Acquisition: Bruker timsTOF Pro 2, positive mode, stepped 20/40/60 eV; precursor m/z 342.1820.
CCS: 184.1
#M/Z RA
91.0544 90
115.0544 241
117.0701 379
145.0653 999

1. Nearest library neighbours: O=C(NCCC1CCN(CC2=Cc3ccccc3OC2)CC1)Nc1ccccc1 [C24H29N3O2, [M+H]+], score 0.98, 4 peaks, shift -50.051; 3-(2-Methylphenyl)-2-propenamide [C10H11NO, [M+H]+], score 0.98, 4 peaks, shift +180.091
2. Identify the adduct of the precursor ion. [M+H]+
3. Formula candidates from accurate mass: C10H25FN7O3P (+2.0 ppm), C19H23N3O3 (+2.3 ppm), C13H25F2N3O5 (-4.4 ppm), C13H24N7O2P (+5.3 ppm), C12H28FN5OS2 (+8.2 ppm); 41 CHNOPSFCl formulas within 10 ppm
4. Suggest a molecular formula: C19H23N3O3
5. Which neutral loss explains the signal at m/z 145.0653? C9H15N3O2
6. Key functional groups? amide; benzene ring
7. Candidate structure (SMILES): Cc1noc(C(NC(=O)c2cccc3c2CCC3)C2CCOCC2)n1
